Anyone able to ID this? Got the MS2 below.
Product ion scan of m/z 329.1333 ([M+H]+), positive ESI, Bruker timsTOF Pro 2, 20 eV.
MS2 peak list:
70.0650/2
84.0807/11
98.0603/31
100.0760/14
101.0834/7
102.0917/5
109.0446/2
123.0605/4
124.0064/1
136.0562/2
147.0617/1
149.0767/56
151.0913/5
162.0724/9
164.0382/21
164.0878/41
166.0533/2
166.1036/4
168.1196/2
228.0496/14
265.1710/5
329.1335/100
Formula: C15H21FN2O3S
Smiles: CC1CN(S(=O)(=O)N2CCc3ccc(F)cc3C2C)CCO1
